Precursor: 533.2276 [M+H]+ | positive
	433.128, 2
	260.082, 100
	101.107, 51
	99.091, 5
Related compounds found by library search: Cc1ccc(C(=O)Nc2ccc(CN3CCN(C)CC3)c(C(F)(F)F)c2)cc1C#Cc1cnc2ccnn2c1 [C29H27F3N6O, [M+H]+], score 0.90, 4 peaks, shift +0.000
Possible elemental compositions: C29H27F3N6O (+0.9 ppm), C16H34F5N6O6P (+1.1 ppm), C15H30F6N8O6 (+2.0 ppm), C18H38ClN6O8P (+4.9 ppm); 202 CHNOPSFCl formulas within 5 ppm
Formula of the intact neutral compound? C29H27F3N6O
Sum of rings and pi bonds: 18
Molecular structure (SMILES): Cc1ccc(C(=O)Nc2ccc(CN3CCN(C)CC3)c(C(F)(F)F)c2)cc1C#Cc1cnc2[nH]ncc2c1
Instrument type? Orbitrap ID-X
Which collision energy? NCE 30
